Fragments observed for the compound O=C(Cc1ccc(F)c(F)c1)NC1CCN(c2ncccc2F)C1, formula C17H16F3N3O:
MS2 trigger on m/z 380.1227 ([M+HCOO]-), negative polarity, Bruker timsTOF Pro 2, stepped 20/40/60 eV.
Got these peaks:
107.029  63 C7H4F- / 127.036  999 C7H5F2- / 334.117  906 C17H15F3N3O-
